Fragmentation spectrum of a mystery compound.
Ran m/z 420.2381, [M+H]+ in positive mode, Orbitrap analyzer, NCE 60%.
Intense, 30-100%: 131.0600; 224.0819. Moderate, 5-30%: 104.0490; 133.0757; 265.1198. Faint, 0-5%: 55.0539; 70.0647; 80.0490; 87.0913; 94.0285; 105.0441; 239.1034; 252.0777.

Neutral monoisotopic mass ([M+H]+): 420.2381 - 1.0073 = 419.2308 Da
Candidates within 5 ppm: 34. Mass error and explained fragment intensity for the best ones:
C19H30ClN9 -1.1 ppm, 97%
C24H29N5O2 -3.1 ppm, 98%
C15H31FN9O2P -3.4 ppm, 88%
Best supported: C24H29N5O2, mass error -3.1 ppm, RDBE 13.
Product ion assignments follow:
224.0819 C13H10N3O+, loss of C11H20N2O
133.0757 C8H9N2+, loss of C16H21N3O2
131.0600 C8H7N2+, loss of C16H23N3O2
70.0647 C4H8N+, loss of C20H22N4O2
55.0539 C4H7+, loss of C20H23N5O2
Structure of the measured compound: 1-(4-CYCLOHEXYLPIPERAZIN-1-YL)-2-[2-(5-PHENYL-1,3,4-OXADIAZOL-2-YL)-1H-PYRROL-1-YL]ETHAN-1-ONE, C24H29N5O2, C1CN(C(=O)Cn2cccc2-c2nnc(-c3ccccc3)o2)CCN1C1CCCCC1.
